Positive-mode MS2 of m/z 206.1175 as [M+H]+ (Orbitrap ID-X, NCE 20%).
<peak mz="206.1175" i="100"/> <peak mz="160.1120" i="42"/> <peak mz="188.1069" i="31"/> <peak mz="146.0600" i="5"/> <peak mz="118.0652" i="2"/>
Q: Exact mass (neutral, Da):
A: 205.1103
Q: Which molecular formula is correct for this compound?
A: C12H15NO2
Q: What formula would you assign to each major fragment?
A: 188.1069 C12H14NO+; 160.1120 C11H14N+; 146.0600 C9H8NO+
Q: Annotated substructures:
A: carboxylic acid, aniline nitrogen, benzene ring, pyrrolidine
Q: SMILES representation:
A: C1CCCN1c1ccccc1CC(=O)O
